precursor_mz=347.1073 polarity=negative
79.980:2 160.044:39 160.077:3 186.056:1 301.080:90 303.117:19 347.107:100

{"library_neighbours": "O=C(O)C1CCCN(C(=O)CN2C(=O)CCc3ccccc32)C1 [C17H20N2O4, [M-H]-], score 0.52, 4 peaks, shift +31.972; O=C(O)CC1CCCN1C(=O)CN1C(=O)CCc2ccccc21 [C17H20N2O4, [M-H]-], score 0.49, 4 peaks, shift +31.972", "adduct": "[M-H]-", "formula": "C17H20N2O4S", "neutral_losses": "CO2 (carbon dioxide) to 303.117", "smiles": "CN1C(=O)CC(C(=O)NC2(C(=O)O)CCSCC2)c2ccccc21", "instrument": "Bruker timsTOF Pro 2", "collision_energy": "20 eV", "ccs": "183.2"}
